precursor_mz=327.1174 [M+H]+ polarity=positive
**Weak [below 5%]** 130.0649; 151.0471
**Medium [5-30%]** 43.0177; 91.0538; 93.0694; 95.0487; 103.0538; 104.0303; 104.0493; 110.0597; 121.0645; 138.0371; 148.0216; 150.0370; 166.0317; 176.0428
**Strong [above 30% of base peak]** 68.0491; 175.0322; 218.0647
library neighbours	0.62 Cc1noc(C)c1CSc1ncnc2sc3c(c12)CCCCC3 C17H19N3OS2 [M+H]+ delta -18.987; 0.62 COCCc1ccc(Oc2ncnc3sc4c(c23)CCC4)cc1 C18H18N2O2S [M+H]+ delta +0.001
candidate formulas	C13H13F3N6O (-0.5 ppm), C15H16F6O (-1.3 ppm), C8H19FN8OS2 (-1.9 ppm), C12H20F2N2O4S (-3.3 ppm), C10H23ClN6S2 (-4.0 ppm); 31 CHNOPSFCl formulas within 5 ppm
formula	C13H13F3N6O
smiles	Cc1noc(C)c1CN(C)c1cc(C(F)(F)F)nc2ncnn12
instrument	Orbitrap ID-X
collision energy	60% (normalized)
